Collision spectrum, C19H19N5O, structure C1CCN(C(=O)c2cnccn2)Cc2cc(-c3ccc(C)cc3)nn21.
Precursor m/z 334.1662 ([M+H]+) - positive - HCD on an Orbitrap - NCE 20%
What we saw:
|m/z|intensità %|assegnazione|
|:---|:---|:---|
|162.0662|6|C8H8N3O+|
|173.1075|13|C11H13N2+|
|176.0820|5|C9H10N3O+|
|199.1230|28|C13H15N2+|
|334.1664|100|C19H20N5O+|
